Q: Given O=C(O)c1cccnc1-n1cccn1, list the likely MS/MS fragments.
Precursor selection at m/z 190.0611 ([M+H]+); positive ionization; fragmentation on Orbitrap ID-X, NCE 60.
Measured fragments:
over 30%: m/z 89.0385, 90.0337, 117.0447, 135.0553
5 to 30%: m/z 63.0228, 96.0443, 108.0443, 172.0506
